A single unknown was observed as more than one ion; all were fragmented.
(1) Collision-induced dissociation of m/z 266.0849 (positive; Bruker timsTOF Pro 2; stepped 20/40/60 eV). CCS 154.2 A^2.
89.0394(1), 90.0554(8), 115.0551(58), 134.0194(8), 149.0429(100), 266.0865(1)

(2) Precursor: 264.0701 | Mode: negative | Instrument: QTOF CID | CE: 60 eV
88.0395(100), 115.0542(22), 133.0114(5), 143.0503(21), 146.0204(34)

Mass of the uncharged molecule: 265.0776 from 266.0849 as [M+H]+; 265.0774 from 264.0701 as [M-H]-.
1. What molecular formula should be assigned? C13H15NO3S
2. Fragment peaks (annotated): from the [M+H]+ precursor, 149.0429 C9H9S+; 134.0194 C8H6S+; 115.0551 C9H7+; 90.0554 C3H8NO2+
3. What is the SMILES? OC(=O)CN(C)C(=O)C1SCCc2ccccc21
